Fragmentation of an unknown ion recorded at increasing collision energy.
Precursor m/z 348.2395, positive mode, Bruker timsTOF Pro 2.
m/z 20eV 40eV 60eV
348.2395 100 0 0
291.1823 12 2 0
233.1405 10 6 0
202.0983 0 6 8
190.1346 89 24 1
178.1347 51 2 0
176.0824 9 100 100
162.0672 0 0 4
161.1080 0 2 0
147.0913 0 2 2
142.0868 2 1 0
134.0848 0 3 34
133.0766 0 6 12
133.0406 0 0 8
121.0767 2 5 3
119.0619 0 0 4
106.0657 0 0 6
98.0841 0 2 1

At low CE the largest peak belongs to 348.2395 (C18H30N5O2+); by high CE, 176.0824 (C9H10N3O+) is largest.
adduct: [M+H]+
formula: C18H29N5O2
name: 3-methoxy-N-{[6-(4-methylpiperazin-1-yl)pyridin-3-yl]methyl}piperidine-1-carboxamide
smiles: COC1CCCN(C(=O)NCc2ccc(N3CCN(C)CC3)nc2)C1
